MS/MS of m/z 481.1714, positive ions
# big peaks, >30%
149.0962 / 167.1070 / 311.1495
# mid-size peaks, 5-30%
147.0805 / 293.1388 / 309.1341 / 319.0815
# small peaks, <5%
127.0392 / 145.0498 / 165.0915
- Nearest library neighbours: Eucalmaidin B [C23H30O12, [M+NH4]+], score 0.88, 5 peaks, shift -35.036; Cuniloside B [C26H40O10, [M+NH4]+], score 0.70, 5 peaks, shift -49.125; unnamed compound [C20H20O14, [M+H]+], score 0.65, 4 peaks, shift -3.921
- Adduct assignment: [M+H-H2O]+
- Neutral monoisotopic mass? 498.1737
- Molecular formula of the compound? C23H30O12
- Product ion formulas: 311.1495 C16H23O6+; 167.1070 C10H15O2+; 149.0962 C10H13O+
- Which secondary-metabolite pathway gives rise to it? Shikimates and Phenylpropanoids; Phenolic acids (C6-C1); Gallotannins
- Structure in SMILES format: CC(C)(O)C1CC=C(C(=O)OCC2OC(Oc3cc(C(=O)O)cc(O)c3O)C(O)C(O)C2O)CC1
- Putative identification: cypellocarpin A
- Family-level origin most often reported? Myrtaceae
- Instrument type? Orbitrap ID-X
- CE: 15% (normalized)
